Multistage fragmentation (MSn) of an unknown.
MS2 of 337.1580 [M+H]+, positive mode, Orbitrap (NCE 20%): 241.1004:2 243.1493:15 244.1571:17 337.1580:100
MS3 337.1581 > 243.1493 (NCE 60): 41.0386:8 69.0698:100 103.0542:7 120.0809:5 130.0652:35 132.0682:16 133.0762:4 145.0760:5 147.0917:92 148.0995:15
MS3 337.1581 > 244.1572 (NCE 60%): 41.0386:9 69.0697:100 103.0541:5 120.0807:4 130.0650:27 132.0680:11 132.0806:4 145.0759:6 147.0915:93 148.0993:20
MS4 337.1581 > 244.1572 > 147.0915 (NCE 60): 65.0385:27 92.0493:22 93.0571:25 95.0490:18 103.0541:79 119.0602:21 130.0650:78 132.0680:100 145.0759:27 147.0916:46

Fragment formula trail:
C17H25N2O3S+ -(C2H6O2S)-> C15H19N2O+
C17H25N2O3S+ -(C2H5O2S)-> C15H20N2O+ -(C6H9O)-> C9H11N2+
formula	C17H24N2O3S
smiles	CCS(=O)(=O)N1CCCc2ccc(NC(=O)C3CCCC3)cc21
name	N-[1-(ethanesulfonyl)-1,2,3,4-tetrahydroquinolin-7-yl]cyclopentanecarboxamide
